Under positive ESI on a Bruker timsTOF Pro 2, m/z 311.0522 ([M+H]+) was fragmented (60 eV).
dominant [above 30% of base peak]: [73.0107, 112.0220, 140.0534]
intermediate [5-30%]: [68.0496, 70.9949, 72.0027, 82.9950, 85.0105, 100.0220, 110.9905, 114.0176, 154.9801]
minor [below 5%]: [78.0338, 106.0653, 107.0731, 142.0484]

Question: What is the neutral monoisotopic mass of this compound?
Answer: 310.0446
Question: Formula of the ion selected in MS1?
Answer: C13H15N2O3S2+
Question: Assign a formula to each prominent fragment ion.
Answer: 154.9801 C6H3O3S+, 140.0534 C7H10NS+, 112.0220 C5H6NS+, 110.9905 C5H3OS+, 85.0105 C4H5S+
Question: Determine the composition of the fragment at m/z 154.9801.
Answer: C6H3O3S+
Question: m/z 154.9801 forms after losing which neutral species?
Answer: C7H12N2S
Question: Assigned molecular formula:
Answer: C13H14N2O3S2
Question: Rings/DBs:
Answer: 8
Question: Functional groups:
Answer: carboxylic acid; amide; thiophene; thiazole
Question: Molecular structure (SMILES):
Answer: O=C(NC(CC)c1ncc(C)s1)c1ccc(C(=O)O)s1
Question: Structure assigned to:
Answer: 5-{[1-(5-methyl-1,3-thiazol-2-yl)propyl]carbamoyl}thiophene-2-carboxylic acid
